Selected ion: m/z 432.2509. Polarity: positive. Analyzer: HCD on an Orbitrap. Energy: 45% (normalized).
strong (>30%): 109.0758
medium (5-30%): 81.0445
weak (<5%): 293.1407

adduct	[M+H]+
neutral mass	431.2434
precursor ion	C24H30N7O+
fragments	109.0758 C6H9N2+; 81.0445 C4H5N2+
formula	C24H29N7O
rdbe	14
groups	amide, aniline nitrogen, benzene ring, pyridine, imidazole, pyrazole
smiles	CCN(CC)c1ccc(-c2nc3cc(C(=O)NC)ccc3n2Cc2ccn(CC)n2)cn1
name	CBP/p300-IN-3
